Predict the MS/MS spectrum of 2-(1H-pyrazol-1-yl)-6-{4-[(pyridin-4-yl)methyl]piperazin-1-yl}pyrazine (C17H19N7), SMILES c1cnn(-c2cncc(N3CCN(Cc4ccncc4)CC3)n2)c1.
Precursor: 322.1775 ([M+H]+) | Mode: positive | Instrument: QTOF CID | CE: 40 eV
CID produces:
80.050   76.1
92.050   21.3
106.066   19.1
133.077   12.6
135.093   14.0
161.081   12.7
162.078   24.0
174.079   22.2
175.089   18.9
188.094   100.0
214.110   40.6
228.113   15.3
CCS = 166.4
